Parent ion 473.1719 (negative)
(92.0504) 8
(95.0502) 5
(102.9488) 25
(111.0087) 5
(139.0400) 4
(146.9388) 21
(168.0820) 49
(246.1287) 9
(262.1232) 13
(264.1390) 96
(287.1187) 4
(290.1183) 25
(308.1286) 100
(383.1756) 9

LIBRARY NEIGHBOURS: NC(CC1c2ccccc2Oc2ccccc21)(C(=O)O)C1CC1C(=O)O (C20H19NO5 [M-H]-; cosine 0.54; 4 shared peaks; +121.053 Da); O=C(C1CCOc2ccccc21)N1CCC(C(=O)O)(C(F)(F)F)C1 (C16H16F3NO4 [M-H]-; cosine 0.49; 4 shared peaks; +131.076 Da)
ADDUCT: [M+HCOO]-
FORMULA: C26H24N2O4
FRAGMENTS: 383.1756 C25H23N2O2-; 308.1286 C19H18NO3-; 290.1183 C19H16NO2-; 264.1390 C18H18NO-; 262.1232 C18H16NO-; 246.1287 C18H16N-; 168.0820 C12H10N-; 92.0504 C6H6N-
INSTRUMENT: Orbitrap ID-X
COLLISION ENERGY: NCE 60%
